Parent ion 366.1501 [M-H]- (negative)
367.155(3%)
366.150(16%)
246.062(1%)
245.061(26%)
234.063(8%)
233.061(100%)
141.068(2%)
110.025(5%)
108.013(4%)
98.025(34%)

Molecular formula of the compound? C17H25N3O4S. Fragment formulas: 110.025 C5H4NO2-, 108.013 C2H6NO2S-, 98.025 C4H4NO2-. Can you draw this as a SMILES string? c1(N2CC(C(=O)NCCNS(=O)(=O)CC)CC2=O)cccc(C)c1C. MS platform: Bruker timsTOF Pro 2. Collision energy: 20 eV. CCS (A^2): 191.3.
